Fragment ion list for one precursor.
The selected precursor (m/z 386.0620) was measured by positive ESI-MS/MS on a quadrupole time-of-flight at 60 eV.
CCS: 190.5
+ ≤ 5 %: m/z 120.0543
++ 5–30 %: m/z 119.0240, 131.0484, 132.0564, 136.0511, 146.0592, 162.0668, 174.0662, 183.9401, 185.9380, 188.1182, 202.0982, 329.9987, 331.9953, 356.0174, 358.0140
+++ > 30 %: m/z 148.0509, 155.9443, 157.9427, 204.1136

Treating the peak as [M+H]+ leaves a neutral of 386.0620 - 1.0073 = 385.0547 Da.
Elemental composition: C17H16BrN5O, +2.3 ppm, RDBE 12.
Peak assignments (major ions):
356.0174 C15H11BrN5O+, loss of C2H6
329.9987 C13H9BrN5O+, loss of C4H8
155.9443 C5H3BrN+, loss of C12H14N4O
148.0509 C7H6N3O+, loss of C10H11BrN2
120.0543 C6H6N3+, loss of C11H11BrN2O
Cleavage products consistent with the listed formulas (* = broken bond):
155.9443 *c1cncc(Br)c1
Answer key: 5-[5-(5-bromopyridin-3-yl)-1,2,4-oxadiazol-3-yl]-2-(piperidin-1-yl)pyridine (C17H16BrN5O); SMILES Brc1cncc(-c2nc(-c3ccc(N4CCCCC4)nc3)no2)c1
